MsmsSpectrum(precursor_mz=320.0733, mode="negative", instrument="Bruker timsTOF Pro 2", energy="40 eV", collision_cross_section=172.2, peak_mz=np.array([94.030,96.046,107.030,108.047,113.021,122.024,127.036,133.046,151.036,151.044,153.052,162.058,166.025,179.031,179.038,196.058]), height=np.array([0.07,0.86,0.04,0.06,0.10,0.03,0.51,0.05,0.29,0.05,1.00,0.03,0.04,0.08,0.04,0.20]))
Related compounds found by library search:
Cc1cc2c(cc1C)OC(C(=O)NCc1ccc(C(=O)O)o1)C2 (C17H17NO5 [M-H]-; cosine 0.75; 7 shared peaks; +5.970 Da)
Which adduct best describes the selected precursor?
[M-H]-
MolecularFormula:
C16H13F2NO4
Assign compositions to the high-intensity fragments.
153.052 C9H7F2-; 127.036 C7H5F2-; 96.046 C5H6NO-
Unsaturation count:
10
Inferred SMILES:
O=C(O)c1ccc(CNC(=O)C2CC2c2ccc(F)c(F)c2)o1
Identified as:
5-({[2-(3,4-difluorophenyl)cyclopropyl]formamido}methyl)furan-2-carboxylic acid
